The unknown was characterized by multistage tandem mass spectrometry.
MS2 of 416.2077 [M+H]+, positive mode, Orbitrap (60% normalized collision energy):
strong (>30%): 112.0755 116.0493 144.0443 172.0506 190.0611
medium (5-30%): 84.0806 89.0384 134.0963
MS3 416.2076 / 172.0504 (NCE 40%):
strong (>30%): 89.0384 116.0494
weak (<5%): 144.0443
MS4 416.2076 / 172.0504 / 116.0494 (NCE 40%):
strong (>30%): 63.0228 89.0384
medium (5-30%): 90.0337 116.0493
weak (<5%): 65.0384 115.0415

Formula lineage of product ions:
C24H26N5O2+, minus C15H20N2O gives C9H6N3O+, minus CN2O gives C8H6N+
Q: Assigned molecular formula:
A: C24H25N5O2
Q: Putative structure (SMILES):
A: CC1Cc2ccccc2N1C(=O)C1CCN(C(=O)c2cc(-c3ccncc3)n[nH]2)CC1
Q: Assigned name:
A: 2-METHYL-1-{1-[5-(PYRIDIN-4-YL)-1H-PYRAZOLE-3-CARBONYL]PIPERIDINE-4-CARBONYL}-2,3-DIHYDRO-1H-INDOLE
